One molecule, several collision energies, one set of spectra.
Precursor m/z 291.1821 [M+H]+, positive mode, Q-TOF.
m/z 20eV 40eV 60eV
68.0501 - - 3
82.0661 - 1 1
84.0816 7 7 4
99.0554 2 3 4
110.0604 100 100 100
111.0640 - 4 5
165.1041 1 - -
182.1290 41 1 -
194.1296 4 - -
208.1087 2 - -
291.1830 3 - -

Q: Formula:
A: C15H22N4O2
Q: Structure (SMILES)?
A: Cn1cc(OC2CCCC2NCc2oc(C)nc2C)cn1
